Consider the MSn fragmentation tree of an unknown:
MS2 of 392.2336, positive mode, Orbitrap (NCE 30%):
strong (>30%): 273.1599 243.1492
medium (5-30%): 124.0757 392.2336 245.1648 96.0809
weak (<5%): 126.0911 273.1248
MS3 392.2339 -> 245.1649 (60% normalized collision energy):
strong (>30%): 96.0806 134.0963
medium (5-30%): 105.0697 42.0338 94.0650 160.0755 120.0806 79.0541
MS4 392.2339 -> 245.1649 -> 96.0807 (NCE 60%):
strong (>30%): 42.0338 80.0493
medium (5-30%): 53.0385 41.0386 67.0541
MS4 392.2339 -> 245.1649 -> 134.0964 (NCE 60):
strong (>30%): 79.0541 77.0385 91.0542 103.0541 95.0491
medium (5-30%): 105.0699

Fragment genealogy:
C24H30N3O2+ -(C9H9NO)-> C15H21N2O+ -(C9H11NO)-> C6H10N+
C24H30N3O2+ -(C9H9NO)-> C15H21N2O+ -(C6H9NO)-> C9H12N+
Q: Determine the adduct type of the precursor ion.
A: [M+H]+
Q: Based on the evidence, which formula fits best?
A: C24H29N3O2
Q: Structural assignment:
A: Cc1cc(C)cc(NC(=O)CN2CCC(C(=O)N3CCc4ccccc43)CC2)c1
